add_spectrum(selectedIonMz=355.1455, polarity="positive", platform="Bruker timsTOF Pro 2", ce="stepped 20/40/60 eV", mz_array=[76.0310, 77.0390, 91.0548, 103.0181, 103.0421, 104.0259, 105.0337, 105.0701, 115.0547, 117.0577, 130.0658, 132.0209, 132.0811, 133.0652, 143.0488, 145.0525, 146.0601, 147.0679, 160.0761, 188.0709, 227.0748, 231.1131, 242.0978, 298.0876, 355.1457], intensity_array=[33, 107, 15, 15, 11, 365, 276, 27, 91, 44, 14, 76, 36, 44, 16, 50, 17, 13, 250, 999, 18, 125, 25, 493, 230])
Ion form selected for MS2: [M+H]+. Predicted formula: C20H19FN2O3. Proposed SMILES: O=C(NC1CC1)c1ccc(C(=O)N2CCOc3ccc(F)cc3C2)cc1.
